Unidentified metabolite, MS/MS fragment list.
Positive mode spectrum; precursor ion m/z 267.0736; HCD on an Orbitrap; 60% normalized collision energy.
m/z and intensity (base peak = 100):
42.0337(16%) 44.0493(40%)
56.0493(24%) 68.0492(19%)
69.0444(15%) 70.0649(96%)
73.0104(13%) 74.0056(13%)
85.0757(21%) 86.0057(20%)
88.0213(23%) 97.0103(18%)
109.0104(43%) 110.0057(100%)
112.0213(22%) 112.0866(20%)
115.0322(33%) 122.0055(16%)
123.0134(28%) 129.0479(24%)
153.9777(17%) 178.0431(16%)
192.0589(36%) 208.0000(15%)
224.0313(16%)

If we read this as [M+H]+, the neutral should be 267.0736 - 1.0073 = 266.0663 Da.
My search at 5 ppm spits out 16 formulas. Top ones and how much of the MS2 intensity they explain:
C11H14N4S2 +1.3 ppm, 100%
C10H16ClFN2OS +2.8 ppm, 92%
C9H16FN2O2PS +3.4 ppm, 92%
No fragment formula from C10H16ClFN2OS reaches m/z 112.0866, yet C11H14N4S2 explains it as C5H10N3+.
The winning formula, C11H14N4S2, shows a +1.3 ppm deviation and RDBE 7.
Major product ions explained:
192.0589 C9H10N3S+, loss of C2H5NS
123.0134 C6H5NS+, loss of C5H10N3S
115.0322 C4H7N2S+, loss of C7H8N2S
110.0057 C5H4NS+, loss of C6H11N3S
109.0104 C6H5S+, loss of C5H10N4S
70.0649 C4H8N+, loss of C7H7N3S2
44.0493 C2H6N+, loss of C9H9N3S2
Which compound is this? ZERENEX ZXG007313, C11H14N4S2, SMILES c1csc(C2=NN=C(N3CCNCC3)SC2)c1.
